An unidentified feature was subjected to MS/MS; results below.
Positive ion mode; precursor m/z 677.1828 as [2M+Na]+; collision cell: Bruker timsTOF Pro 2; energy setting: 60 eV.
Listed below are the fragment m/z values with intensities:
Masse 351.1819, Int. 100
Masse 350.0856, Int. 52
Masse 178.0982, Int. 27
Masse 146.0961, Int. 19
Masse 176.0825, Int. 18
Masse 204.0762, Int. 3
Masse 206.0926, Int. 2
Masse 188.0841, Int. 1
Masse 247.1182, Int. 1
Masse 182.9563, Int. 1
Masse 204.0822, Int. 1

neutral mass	327.0963
fragments	350.0856 C15H21NNaO3S2+; 146.0961 C10H12N+
formula	C15H21NO3S2
rdbe	6
groups	amide; sulfone; thioether; benzene ring
smiles	CCSCc1ccc(C(=O)N2CCCS(=O)(=O)CC2)cc1
